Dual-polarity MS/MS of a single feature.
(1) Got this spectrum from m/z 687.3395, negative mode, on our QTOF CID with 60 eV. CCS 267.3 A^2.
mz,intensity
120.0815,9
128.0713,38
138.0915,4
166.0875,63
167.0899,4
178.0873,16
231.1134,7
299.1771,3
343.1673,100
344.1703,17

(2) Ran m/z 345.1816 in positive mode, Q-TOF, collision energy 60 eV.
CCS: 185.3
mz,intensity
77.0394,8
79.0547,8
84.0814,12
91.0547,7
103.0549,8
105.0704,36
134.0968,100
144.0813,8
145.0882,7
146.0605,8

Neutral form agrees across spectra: 344.1734 from 687.3395 as [2M-H]-, 344.1743 from 345.1816 as [M+H]+.
Neutral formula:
C19H24N2O4
What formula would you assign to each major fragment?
from the [M+H]+ precursor, 146.0605 C9H8NO+; 134.0968 C9H12N+; 105.0704 C8H9+; 84.0814 C5H10N+; 79.0547 C6H7+
Identify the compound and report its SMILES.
Cc1cccc(N2CC(C(=O)NC3(C(=O)O)CCCC3)CC2=O)c1C
Which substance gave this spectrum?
1-[1-(2,3-dimethylphenyl)-5-oxopyrrolidine-3-amido]cyclopentane-1-carboxylic acid
